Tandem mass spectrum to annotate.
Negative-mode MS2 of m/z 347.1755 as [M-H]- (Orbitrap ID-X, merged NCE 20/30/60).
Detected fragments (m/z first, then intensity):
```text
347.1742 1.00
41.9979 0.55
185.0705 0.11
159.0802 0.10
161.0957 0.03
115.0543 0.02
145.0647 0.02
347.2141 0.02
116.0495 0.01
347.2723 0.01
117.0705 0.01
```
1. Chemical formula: C22H24N2O2
2. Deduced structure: O=C(NCCc1c[nH]c2ccccc12)C1(c2ccccc2)CCOCC1
